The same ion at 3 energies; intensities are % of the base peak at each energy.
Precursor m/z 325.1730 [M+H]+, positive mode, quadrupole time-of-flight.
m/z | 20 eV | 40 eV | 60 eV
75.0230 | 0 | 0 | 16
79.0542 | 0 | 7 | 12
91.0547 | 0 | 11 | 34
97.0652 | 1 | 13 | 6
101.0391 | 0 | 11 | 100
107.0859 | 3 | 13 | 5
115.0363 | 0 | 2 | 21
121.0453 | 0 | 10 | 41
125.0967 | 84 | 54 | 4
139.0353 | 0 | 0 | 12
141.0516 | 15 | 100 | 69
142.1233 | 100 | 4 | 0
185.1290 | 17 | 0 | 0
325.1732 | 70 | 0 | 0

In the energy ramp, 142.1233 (C8H16NO+) starts as the base peak and 101.0391 (C8H5+) ends as it.
Question: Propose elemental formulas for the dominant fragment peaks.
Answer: 185.1290 C9H17N2O2+, 142.1233 C8H16NO+, 141.0516 C8H7F2+, 139.0353 C8H5F2+, 125.0967 C8H13O+, 121.0453 C8H6F+, 115.0363 C6H5F2+, 107.0859 C8H11+
Question: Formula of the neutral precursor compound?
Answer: C17H22F2N2O2
Question: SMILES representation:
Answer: C1CC2C(NC(=O)NC(C)c3ccc(F)c(F)c3)C(C)(C)C2O1
